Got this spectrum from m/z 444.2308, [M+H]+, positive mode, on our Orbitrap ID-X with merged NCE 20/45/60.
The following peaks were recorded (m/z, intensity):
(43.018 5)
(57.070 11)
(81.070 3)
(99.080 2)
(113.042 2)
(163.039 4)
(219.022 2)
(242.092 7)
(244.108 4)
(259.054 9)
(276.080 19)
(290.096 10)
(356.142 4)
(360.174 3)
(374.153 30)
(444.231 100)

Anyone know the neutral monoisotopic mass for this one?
443.2243
Annotated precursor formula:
C24H34N3O3S+
Assign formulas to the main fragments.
374.153 C19H24N3O3S+, 290.096 C14H16N3O2S+, 276.080 C13H14N3O2S+, 259.054 C13H11N2O2S+, 57.070 C4H9+
Give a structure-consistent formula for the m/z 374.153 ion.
C19H24N3O3S+
Which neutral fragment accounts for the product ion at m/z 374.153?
C5H10
Any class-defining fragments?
57.070 = butyl cation
Which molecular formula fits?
C24H33N3O3S
What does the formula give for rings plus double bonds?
10
Which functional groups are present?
amide; ketone; thioether; benzene ring; pyrrolidine; pyrimidine
Proposed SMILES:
CCCCCn1c(SCC(=O)C(C)(C)C)nc2cc(C(=O)N3CCCC3)ccc2c1=O
